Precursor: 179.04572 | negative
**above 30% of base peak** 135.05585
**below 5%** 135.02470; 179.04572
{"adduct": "[M-H]-", "candidate_formulas": "C6H10F2N2S (-1.6 ppm), C8H8N2O3 (-2.8 ppm)", "formula": "C8H8N2O3", "precursor_ion": "C8H7N2O3-", "smiles": "CNC(=O)c1ccc(C(=O)O)cn1", "instrument": "Orbitrap ID-X", "collision_energy": "20% (normalized)"}
